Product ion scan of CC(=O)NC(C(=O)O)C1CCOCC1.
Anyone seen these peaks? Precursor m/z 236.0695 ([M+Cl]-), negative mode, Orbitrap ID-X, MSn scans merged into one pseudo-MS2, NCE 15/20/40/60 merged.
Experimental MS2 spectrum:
41.0030 9
41.9983 15
58.0296 55
156.1026 13
158.0819 100
200.0923 90
